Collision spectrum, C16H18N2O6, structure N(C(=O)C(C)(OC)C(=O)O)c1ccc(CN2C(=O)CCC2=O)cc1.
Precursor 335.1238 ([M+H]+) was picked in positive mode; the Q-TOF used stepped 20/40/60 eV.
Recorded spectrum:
strong (>30%): 257.093 [C14H13N2O3+] 236.092 [C12H14NO4+] 106.066 [C7H8N+]
medium (5-30%): 192.102 [C11H14NO2+] 190.087 [C11H12NO2+] 162.092 [C10H12NO+] 158.060 [C10H8NO+] 130.066 [C9H8N+] 107.049 103.039 [C4H7O3+]
weak (<5%): 205.098 [C11H13N2O2+] 134.073
CCS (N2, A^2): 185.5
